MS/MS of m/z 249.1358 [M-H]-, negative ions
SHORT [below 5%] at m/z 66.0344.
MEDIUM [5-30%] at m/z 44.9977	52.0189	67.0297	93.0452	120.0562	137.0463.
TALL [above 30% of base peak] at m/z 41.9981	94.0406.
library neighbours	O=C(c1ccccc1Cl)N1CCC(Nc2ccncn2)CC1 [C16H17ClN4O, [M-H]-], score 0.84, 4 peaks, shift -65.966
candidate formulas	C12H18N4O2 (+0.4 ppm), C7H19ClN8 (+3.8 ppm), C9H19FN4O3 (-4.2 ppm); 4 CHNOPSFCl formulas within 5 ppm
formula	C12H18N4O2
diagnostic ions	41.9981 = cyanate
groups	amide
smiles	CC(Nc1ccc(C(N)=O)nn1)C1CCOCC1
instrument	Orbitrap ID-X
collision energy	60% (normalized)
